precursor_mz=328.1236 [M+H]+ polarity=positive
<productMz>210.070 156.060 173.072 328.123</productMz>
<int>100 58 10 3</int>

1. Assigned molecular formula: C16H17N5OS
2. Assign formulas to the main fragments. 210.070 C9H12N3OS+, 173.072 C10H9N2O+, 156.060 C6H10N3S+
3. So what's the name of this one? N-(2-cyanophenyl)-3-{[5-methyl-4-(prop-2-en-1-yl)-4H-1,2,4-triazol-3-yl]sulfanyl}propanamide
4. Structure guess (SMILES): n1nc(C)n(CC=C)c1SCCC(=O)Nc1ccccc1C#N
5. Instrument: Bruker timsTOF Pro 2
6. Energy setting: 20 eV
7. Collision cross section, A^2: 168.9
